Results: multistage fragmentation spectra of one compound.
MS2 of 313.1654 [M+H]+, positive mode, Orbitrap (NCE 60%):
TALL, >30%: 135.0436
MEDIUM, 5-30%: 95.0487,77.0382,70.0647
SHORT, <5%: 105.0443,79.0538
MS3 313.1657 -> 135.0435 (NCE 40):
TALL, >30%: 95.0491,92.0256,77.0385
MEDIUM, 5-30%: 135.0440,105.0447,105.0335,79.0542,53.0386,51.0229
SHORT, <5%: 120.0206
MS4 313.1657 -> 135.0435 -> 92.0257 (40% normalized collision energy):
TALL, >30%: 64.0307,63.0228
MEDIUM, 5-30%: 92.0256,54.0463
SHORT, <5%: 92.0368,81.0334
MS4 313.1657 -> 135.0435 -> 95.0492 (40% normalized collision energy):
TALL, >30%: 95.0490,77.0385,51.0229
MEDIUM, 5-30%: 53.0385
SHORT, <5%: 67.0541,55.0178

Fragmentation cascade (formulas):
C17H21N4O2+ -(C9H14N4)-> C8H7O2+ -(C2H3O)-> C6H4O+
C17H21N4O2+ -(C9H14N4)-> C8H7O2+ -(C2O)-> C6H7O+
{"formula": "C17H20N4O2", "smiles": "n1c(N2CCCC2)ccnc1CNC(=O)c1ccccc1OC"}
